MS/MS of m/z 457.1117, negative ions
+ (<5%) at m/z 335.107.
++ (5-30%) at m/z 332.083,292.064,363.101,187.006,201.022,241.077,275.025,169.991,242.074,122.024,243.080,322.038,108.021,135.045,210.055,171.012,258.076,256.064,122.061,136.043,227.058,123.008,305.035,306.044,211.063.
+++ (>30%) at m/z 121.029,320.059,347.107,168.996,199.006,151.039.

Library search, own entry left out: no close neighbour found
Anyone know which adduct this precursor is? [M-H]-
Possible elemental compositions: C19H26N2O7S2 (+1.8 ppm), C19H26F4O4S2 (-4.1 ppm), C13H20F2N6O10 (-4.2 ppm); 176 CHNOPSFCl formulas within 5 ppm
Write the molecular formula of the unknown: C19H26N2O7S2
Which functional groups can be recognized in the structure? methoxy; aniline nitrogen; sulfonamide; benzene ring
Structural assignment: CCN(CC)S(=O)(=O)c1ccc(OC)c(NS(=O)(=O)c2cc(OC)ccc2OC)c1
Instrument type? Orbitrap ID-X
Collision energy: NCE 45
